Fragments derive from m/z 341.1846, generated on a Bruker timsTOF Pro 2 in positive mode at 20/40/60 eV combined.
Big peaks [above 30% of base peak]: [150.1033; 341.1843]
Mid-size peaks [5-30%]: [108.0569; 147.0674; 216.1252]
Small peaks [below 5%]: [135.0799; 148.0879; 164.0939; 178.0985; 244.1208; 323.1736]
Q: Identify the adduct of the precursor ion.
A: [M+H]+
Q: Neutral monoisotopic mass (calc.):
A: 340.1760
Q: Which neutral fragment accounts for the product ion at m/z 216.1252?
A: C5H7N3O
Q: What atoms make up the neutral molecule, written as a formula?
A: C16H20N8O
Q: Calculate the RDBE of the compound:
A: 11
Q: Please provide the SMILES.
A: c1cc(N2CCCC(Nc3nc(C)nc4c3cnn4C)C2=O)nn1C
Q: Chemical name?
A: 3-({1,6-dimethyl-1H-pyrazolo[3,4-d]pyrimidin-4-yl}amino)-1-(1-methyl-1H-pyrazol-3-yl)piperidin-2-one
